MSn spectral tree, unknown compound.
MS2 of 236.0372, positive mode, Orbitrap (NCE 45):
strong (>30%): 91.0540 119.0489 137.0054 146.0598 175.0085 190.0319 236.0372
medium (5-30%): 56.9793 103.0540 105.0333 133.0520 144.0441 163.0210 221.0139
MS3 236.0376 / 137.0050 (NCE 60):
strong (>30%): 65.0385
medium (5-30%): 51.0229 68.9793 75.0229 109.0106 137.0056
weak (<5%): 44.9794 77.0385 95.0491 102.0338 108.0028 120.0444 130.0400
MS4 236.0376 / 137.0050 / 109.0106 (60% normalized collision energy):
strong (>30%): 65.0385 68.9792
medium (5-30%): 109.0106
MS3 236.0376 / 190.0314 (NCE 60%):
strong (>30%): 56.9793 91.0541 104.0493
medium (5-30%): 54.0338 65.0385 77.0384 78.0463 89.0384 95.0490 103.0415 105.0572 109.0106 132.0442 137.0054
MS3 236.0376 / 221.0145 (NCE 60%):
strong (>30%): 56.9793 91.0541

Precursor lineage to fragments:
C11H10NO3S+, minus CH2O2 gives C10H8NOS+
C11H10NO3S+, minus CH3 gives C10H7NO3S+
Which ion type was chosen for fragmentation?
[M+H]+
Formula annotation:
C11H9NO3S
Tentative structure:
c1(OC)ccccc1-c1nc(C(=O)O)cs1
Any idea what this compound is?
2-(2-methoxyphenyl)-1,3-thiazole-4-carboxylic acid
